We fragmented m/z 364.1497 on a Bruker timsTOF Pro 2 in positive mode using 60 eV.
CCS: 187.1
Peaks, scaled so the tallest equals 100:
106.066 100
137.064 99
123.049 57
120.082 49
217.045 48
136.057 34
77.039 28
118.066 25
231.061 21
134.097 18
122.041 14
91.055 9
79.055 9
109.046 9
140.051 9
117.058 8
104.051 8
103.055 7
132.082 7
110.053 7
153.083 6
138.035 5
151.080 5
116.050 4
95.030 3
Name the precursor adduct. [M+H]+
Elemental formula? C18H22FN3O2S
2D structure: CNS(=O)(=O)c1ccc(N2CCCN(c3ccccc3)CC2)c(F)c1
Molecule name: 3-fluoro-N-methyl-4-(4-phenyl-1,4-diazepan-1-yl)benzene-1-sulfonamide
